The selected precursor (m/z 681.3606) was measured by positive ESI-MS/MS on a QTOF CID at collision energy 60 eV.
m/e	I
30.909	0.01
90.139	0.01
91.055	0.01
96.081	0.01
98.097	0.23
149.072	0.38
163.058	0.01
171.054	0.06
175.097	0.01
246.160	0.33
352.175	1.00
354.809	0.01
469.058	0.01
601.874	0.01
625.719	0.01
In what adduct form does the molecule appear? [2M+Na]+. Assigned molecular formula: C17H23N5O2. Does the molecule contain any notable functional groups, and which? amide, pyrazole. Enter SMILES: Cc1nc(C2CCCCCN2C(=O)c2[nH]nc3c2CCCC3)no1. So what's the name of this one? 3-[2-(5-methyl-1,2,4-oxadiazol-3-yl)azepane-1-carbonyl]-4,5,6,7-tetrahydro-2H-indazole.
